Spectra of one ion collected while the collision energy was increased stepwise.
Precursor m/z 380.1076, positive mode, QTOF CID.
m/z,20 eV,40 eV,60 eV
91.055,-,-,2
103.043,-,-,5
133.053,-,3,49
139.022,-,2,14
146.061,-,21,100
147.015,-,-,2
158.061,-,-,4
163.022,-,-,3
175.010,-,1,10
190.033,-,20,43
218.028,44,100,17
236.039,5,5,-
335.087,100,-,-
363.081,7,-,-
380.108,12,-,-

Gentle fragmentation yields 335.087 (C19H15N2O2S+) as the main ion, while stronger fragmentation makes 146.061 (C9H8NO+) the main ion.
What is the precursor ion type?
[M+H]+
Proposed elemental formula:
C20H17N3O3S
Canonical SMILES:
COc1ccc(-c2nc(C(=O)N3c4ccccc4CC3C(N)=O)cs2)cc1
State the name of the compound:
(2S)-1-[2-(4-methoxyphenyl)-1,3-thiazole-4-carbonyl]-2,3-dihydro-1H-indole-2-carboxamide
